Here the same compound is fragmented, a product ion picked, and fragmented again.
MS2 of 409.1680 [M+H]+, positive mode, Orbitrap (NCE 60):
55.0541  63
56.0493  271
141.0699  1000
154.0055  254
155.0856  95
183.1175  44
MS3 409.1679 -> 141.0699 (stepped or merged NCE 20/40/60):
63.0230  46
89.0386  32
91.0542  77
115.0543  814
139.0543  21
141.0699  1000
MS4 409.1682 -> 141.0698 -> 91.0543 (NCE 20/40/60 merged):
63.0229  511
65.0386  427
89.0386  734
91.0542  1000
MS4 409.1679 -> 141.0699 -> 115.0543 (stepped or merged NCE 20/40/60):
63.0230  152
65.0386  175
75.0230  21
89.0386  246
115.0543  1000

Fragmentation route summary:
C24H26ClN2O2+ -(C13H17ClN2O2)-> C11H9+ -(C4H2)-> C7H7+
C24H26ClN2O2+ -(C13H17ClN2O2)-> C11H9+ -(C2H2)-> C9H7+
- Determine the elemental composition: C24H25ClN2O2
- How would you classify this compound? Naphthalenes
- Output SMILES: CC(C)(Cc1ccc2ccccc2c1)NCC(O)COc1cccc(Cl)c1C#N
